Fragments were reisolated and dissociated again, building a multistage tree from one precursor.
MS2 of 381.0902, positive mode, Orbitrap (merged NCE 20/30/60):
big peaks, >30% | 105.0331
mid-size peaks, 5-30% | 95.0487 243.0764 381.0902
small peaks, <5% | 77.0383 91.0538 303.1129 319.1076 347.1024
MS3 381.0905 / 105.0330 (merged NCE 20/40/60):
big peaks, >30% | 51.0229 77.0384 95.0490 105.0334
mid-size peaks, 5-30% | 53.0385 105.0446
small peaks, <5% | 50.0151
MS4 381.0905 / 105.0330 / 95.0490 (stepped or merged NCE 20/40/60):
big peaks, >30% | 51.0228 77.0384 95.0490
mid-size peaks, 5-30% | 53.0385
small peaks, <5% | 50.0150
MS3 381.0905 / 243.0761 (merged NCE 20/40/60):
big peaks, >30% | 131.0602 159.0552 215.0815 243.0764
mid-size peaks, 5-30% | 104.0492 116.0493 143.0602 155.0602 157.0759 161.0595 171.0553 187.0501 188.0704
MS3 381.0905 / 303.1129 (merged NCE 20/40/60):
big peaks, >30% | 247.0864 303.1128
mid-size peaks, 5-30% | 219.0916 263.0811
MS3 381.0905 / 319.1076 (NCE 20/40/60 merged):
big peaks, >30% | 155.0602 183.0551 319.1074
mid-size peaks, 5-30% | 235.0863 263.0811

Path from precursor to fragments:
C20H17N2O4S+, minus C13H12N2O3S gives C7H5O+
C20H17N2O4S+, minus CH2OS gives C19H15N2O3+
- Precursor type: [M+H]+
- Assigned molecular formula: C20H16N2O4S
- Structure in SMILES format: O=C(CSc1nccn(-c2ccc3c(c2)OCCO3)c1=O)c1ccccc1
